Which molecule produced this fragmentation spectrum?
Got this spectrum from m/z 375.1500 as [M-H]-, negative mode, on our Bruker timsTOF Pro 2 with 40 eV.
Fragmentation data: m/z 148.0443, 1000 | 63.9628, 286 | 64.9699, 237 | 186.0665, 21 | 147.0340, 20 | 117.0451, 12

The [M-H]- assignment implies a neutral mass of 375.1500 + 1.0073 = 376.1573 Da.
formula_candidates=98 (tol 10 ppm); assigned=C18H24N4O3S; error=+1.0 ppm; rdbe=9
My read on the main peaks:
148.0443 C5H10NO2S-, loss of C13H13N3O
64.9699 HO2S-, loss of C18H22N4O
63.9628 O2S-, loss of C18H23N4O
The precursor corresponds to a C18H24N4O3S species with structure c1cccc2nc(C(=O)N3CCCC(S(=O)(=O)NC4CCCC4)C3)cn12.
This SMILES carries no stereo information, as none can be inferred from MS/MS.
